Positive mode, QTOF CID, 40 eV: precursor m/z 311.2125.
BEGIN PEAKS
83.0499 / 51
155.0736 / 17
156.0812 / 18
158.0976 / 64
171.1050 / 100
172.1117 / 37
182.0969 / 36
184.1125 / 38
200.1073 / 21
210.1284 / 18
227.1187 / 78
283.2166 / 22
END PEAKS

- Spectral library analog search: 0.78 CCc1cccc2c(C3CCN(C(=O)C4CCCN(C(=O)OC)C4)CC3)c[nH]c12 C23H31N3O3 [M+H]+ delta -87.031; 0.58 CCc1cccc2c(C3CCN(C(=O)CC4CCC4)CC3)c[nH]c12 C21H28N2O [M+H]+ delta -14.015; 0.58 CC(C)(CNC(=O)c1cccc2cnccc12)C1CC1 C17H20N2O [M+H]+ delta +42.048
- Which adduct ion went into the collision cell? [M+H]+
- Chemical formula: C20H26N2O
- Determine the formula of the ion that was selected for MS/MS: C20H27N2O+
- Identify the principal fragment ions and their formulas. 227.1187 C14H15N2O+, 184.1125 C13H14N+, 171.1050 C12H13N+, 158.0976 C11H12N+, 83.0499 C5H7O+
- Which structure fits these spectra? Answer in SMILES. C1CC(c2c[nH]c3c(CC)cccc23)CCN1C(=O)C1(C)CC1
